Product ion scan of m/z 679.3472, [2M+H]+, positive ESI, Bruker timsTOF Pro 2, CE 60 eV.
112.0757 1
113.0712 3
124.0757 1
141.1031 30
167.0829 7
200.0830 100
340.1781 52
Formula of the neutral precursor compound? C18H21N5O2
Give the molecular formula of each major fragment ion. 340.1781 C18H22N5O2+; 200.0830 C11H10N3O+; 141.1031 C7H13N2O+
Deduced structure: c1(-c2ccccc2)c(NC(=O)N2CCC3(CNC(=O)C3)C2)cnn1C
